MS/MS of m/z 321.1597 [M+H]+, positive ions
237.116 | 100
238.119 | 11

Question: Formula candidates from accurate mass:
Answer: C17H24ClF3 (+1.8 ppm), C14H25ClF4O (-1.8 ppm), C15H21ClN6 (+2.5 ppm), C13H17FN8O (+4.6 ppm), C15H26FO4P (-8.9 ppm); 35 CHNOPSFCl formulas within 10 ppm
Question: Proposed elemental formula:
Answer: C15H21ClN6
Question: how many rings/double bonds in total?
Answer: 8
Question: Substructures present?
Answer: tertiary amine, benzene ring, piperazine, aryl chloride
Question: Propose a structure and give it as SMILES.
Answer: CC(c1nnnn1C)N1CCN(Cc2cccc(Cl)c2)CC1
Question: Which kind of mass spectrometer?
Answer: Bruker timsTOF Pro 2
Question: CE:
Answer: 20 eV
Question: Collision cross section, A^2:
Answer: 171.6
